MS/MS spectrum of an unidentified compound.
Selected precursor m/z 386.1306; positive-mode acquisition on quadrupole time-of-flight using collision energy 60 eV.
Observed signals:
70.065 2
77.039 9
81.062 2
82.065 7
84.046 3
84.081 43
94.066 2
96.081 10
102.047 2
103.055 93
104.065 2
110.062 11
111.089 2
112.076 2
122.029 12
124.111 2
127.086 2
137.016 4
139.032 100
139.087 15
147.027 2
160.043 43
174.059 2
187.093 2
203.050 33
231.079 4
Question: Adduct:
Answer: [M+H]+
Question: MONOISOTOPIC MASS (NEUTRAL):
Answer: 385.1227
Question: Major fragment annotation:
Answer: 160.043 C6H10NO2S+, 139.087 C7H11N2O+, 122.029 C3H8NO2S+, 103.055 C8H7+, 96.081 C6H10N+, 84.081 C5H10N+, 82.065 C5H8N+, 77.039 C6H5+
Question: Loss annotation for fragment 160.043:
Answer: C11H15ClN2O
Question: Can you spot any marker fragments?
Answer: 84.081 = tetrahydropyridinium (piperidine type), 77.039 = phenyl
Question: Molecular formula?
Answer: C17H24ClN3O3S
Question: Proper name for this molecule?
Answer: N-[(1R)-1-(4-chlorophenyl)ethyl]-4-(1,1-dioxo-1lambda6,2-thiazolidin-2-yl)piperidine-1-carboxamide
Question: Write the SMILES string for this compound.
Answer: CC(NC(=O)N1CCC(N2CCCS2(=O)=O)CC1)c1ccc(Cl)cc1
